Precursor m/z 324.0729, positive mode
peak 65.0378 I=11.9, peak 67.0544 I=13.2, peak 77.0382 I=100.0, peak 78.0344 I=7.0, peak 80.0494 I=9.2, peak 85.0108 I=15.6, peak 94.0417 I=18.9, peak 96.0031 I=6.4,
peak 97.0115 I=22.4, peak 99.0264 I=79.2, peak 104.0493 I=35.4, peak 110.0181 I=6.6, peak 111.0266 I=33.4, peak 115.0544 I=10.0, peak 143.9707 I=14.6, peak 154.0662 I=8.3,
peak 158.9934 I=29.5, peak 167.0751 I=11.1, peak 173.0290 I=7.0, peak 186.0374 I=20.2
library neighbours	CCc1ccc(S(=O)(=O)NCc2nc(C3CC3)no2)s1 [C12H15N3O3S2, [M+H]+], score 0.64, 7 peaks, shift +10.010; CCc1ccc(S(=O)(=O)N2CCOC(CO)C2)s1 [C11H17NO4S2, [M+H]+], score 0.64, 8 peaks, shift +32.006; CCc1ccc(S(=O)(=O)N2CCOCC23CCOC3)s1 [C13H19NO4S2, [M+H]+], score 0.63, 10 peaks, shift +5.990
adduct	[M+H-H2O]+
neutral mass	341.0756
candidate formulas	C15H19NO4S2 (+1.9 ppm), C18H10F3N3O (-4.1 ppm), C10H17FN3O7P (-7.7 ppm); 90 CHNOPSFCl formulas within 10 ppm
formula	C15H19NO4S2
diagnostic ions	77.0382 = phenyl
rdbe	7
groups	alcohol, aniline nitrogen, sulfonamide, benzene ring, thiophene
name	N-[4-ethoxy-3-(hydroxymethyl)phenyl]-5-ethylthiophene-2-sulfonamide
smiles	CCOc1ccc(NS(=O)(=O)c2ccc(CC)s2)cc1CO
instrument	Bruker timsTOF Pro 2
collision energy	60 eV
ccs	175.9
